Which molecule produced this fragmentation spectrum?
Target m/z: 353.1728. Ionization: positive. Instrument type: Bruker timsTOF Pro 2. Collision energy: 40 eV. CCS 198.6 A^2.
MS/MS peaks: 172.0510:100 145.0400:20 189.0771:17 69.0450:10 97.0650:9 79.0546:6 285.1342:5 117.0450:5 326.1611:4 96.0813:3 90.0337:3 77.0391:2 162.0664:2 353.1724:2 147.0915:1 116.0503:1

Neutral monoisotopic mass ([M+H]+): 353.1728 - 1.0073 = 352.1655 Da
Tolerance 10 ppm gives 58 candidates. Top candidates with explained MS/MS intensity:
C15H21FN6O3 -1.1 ppm, 97%
C18H20N6O2 +2.1 ppm, 100%
C16H25N4O3P -2.6 ppm, 95%
C13H21ClN10 +4.6 ppm, 95%
Tie-break: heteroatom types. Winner C18H20N6O2 (+2.1 ppm, RDBE 12); runner-up C15H21FN6O3 needs more element kinds.
So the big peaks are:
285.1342 C15H17N4O2+, loss of C3H4N2
189.0771 C9H9N4O+, loss of C9H12N2O
172.0510 C9H6N3O+, loss of C9H15N3O
145.0400 C8H5N2O+, loss of C10H16N4O
97.0650 C6H9O+, loss of C12H12N6O
79.0546 C6H7+, loss of C12H14N6O2
69.0450 C3H5N2+, loss of C15H16N4O2
These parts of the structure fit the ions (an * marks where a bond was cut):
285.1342 *CC1CC(O)C(NC(=O)c2ccc(-n3cnnc3)cc2)C1
189.0771 *NC(=O)c1ccc(-n2cnnc2)cc1
172.0510 *C(=O)c1ccc(-n2cnnc2)cc1
97.0650 *CC1CC(*)C(O)C1
Output: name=rac-N-[(1R,2R)-2-hydroxy-4-[(1H-imidazol-1-yl)methyl]cyclopentyl]-4-(4H-1,2,4-triazol-4-yl)benzamide; formula=C18H20N6O2; smiles=O=C(NC1CC(Cn2ccnc2)CC1O)c1ccc(-n2cnnc2)cc1
